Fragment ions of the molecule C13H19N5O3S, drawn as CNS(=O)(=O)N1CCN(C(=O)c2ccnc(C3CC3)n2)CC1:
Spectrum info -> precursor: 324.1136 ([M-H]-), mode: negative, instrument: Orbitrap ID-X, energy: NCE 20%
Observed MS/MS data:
**intense (30-100%)** 231.1244; 324.1129
**moderate (5-30%)** 93.9962; 147.0227; 188.0821
**faint (0-5%)** 135.0228; 176.0821
